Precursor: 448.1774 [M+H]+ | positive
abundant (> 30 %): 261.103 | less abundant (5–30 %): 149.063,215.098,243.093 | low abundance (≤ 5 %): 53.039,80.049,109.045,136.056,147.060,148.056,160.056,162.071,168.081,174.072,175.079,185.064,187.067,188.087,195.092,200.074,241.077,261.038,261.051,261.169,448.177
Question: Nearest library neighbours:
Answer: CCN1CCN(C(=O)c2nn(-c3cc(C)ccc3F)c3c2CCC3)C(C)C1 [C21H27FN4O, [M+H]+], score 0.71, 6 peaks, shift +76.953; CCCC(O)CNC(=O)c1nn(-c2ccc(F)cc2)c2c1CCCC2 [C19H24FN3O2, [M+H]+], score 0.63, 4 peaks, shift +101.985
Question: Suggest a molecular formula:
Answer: C24H22FN5O3
Question: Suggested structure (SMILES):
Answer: c12c(C(=O)Nc3cccc(C4(C)NC(=O)NC4=O)c3)nn(-c3ccc(C)cc3F)c1CCC2
Question: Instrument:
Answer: Orbitrap ID-X
Question: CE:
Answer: merged NCE 20/30/60
